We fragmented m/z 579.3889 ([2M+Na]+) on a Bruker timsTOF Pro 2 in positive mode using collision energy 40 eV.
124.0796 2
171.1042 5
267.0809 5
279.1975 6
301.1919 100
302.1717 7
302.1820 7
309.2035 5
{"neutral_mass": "278.1994", "formula": "C16H26N2O2", "smiles": "CCC1CCC(C(=O)NC(C)c2c(C)noc2C)CC1"}
